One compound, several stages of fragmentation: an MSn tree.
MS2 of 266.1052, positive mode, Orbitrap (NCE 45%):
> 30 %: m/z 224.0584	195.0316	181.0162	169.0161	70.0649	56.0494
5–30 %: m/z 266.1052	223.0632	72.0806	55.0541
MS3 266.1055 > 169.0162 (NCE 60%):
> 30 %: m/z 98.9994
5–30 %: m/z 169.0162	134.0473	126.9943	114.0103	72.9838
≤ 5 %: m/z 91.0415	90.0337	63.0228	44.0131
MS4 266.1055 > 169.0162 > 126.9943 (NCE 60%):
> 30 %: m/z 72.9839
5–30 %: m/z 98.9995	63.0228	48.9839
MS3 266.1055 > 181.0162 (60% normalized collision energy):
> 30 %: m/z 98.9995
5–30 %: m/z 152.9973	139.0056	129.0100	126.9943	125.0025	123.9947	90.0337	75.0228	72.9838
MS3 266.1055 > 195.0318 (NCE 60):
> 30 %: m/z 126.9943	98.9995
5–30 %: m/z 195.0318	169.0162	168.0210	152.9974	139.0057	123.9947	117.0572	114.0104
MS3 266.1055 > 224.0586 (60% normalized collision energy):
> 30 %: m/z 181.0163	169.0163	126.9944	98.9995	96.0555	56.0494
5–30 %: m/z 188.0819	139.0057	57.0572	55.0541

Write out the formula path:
C13H17ClN3O+ -(C6H11N)-> C7H6ClN2O+ -(CH2N2)-> C6H4ClO+
C13H17ClN3O+ -(C5H11N)-> C8H6ClN2O+
C13H17ClN3O+ -(C4H9N)-> C9H8ClN2O+
C13H17ClN3O+ -(C3H6)-> C10H11ClN3O+
ADDUCT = [M+H]+
FORMULA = C13H16ClN3O
SMILES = CC1CCN(c2nc3cc(Cl)ccc3o2)CCN1
